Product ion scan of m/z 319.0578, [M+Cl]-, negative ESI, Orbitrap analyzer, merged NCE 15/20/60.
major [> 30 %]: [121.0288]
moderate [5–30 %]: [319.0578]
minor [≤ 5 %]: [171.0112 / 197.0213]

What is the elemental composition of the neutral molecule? C13H16O7
Any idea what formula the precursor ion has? C13H16ClO7-
Identify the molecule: Helicide
SMILES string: O=Cc1ccc(OC2OC(CO)C(O)C(O)C2O)cc1
